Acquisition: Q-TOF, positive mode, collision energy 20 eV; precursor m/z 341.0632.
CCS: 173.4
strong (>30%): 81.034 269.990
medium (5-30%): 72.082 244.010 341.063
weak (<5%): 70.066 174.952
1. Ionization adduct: [M+H]+
2. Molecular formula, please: C14H16N2O4S2
3. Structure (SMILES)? O=C(NCc1ccoc1)c1sccc1S(=O)(=O)N1CCCC1
